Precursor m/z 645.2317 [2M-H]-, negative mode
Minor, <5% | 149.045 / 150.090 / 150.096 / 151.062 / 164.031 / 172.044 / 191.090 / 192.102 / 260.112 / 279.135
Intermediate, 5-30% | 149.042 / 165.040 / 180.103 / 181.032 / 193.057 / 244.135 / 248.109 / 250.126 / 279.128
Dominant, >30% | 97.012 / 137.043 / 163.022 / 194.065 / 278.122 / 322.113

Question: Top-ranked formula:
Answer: C16H21NO4S
Question: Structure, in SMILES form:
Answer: Cc1ccsc1C1CC1C(=O)N(CC(=O)O)C1CCOCC1
Question: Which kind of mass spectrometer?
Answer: Bruker timsTOF Pro 2
Question: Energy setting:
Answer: 60 eV
Question: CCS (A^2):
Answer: 250.6
